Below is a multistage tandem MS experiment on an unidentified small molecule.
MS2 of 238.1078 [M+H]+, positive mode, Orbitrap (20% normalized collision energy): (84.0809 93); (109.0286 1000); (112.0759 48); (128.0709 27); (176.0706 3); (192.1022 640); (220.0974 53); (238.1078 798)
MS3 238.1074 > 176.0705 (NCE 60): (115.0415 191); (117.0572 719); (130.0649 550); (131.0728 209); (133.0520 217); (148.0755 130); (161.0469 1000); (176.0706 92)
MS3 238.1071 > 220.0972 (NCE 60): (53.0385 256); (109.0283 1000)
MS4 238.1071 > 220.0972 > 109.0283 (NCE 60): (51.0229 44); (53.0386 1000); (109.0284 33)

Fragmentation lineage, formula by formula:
C12H16NO4+ -(C2H6O2)-> C10H10NO2+
C12H16NO4+ -(H2O)-> C12H14NO3+ -(C6H9NO)-> C6H5O2+
Based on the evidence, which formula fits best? C12H15NO4
Assigned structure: C1CN(C(=O)c2ccc(C)o2)CC1(C)C(=O)O
